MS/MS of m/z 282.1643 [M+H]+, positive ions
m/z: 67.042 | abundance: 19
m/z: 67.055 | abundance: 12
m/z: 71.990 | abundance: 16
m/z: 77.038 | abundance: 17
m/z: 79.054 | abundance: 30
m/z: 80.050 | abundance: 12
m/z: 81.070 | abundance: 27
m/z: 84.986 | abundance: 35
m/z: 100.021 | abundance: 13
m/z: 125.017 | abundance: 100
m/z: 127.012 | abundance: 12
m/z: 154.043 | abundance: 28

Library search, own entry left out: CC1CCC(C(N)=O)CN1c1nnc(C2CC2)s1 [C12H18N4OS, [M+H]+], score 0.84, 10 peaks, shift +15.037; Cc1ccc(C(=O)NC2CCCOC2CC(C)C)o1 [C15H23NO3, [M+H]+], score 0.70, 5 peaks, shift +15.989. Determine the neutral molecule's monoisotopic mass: 281.1562. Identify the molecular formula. C14H23N3OS. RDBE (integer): 5. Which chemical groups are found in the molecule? alcohol, piperidine. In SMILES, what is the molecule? c1(C2CC2)nnc(N2CCCC(CO)(C(C)C)C2)s1. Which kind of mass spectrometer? Bruker timsTOF Pro 2. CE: 60 eV. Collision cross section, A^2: 164.2.
